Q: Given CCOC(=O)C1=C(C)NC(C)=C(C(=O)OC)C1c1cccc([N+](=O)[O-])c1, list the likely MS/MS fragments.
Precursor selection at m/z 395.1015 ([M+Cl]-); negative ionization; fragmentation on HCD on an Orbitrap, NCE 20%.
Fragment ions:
intense (30-100%): m/z 359.123 [C18H19N2O6-]
moderate (5-30%): m/z 122.024 [C6H4NO2-] 236.092 [C12H14NO4-]
faint (0-5%): m/z 313.082 [C16H13N2O5-] 327.097 [C17H15N2O5-]
